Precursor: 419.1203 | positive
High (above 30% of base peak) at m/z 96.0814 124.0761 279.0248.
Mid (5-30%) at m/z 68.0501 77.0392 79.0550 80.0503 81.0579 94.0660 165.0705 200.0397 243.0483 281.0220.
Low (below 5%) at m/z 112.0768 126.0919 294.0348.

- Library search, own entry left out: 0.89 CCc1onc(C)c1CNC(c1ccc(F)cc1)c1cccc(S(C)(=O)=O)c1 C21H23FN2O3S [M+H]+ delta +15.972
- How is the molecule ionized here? [M+H]+
- So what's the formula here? C21H23ClN2O3S
- Major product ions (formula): 279.0248 C14H12ClO2S+; 124.0761 C7H10NO+; 96.0814 C6H10N+
- Groups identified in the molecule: sulfone, secondary amine, benzene ring, aryl chloride
- Elucidated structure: CCc1onc(C)c1CNC(c1ccc(Cl)cc1)c1cccc(S(C)(=O)=O)c1
- Instrument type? Bruker timsTOF Pro 2
- Collision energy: 40 eV
- Collision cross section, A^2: 193.7
